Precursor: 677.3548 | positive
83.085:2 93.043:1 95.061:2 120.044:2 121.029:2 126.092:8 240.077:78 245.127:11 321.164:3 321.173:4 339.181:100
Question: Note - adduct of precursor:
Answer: [2M+H]+
Question: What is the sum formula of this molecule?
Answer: C19H22N4O2
Question: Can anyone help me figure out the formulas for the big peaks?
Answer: 339.181 C19H23N4O2+, 321.173 C19H21N4O+, 240.077 C13H10N3O2+, 126.092 C7H12NO+
Question: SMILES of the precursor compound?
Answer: Cc1nccc(C(=O)Nc2ccc(C(=O)N3CCCCCC3)cc2)n1
Question: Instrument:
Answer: Bruker timsTOF Pro 2
Question: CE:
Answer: 60 eV
Question: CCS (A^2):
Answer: 272.0
